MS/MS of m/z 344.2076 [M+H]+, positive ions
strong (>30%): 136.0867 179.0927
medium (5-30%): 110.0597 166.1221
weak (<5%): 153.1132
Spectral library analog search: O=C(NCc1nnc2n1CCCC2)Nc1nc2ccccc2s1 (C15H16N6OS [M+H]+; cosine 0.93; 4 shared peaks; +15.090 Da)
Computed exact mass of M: 343.2008
Formulas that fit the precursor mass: C18H25N5O2 (-1.5 ppm), C13H28F3N5S (-4.2 ppm), C11H30FN7S2 (+4.4 ppm); 16 CHNOPSFCl formulas within 5 ppm
MolecularFormula: C18H25N5O2
State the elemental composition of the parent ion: C18H26N5O2+
Give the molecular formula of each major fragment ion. 179.0927 C8H11N4O+, 166.1221 C10H16NO+, 153.1132 C7H13N4+, 136.0867 C7H10N3+, 110.0597 C6H8NO+
Molecular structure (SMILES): Cc1nc2n(n1)CC(NC(=O)Nc1cccc(OCC(C)C)c1)CC2
Instrument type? Orbitrap ID-X
Energy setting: 45% (normalized)
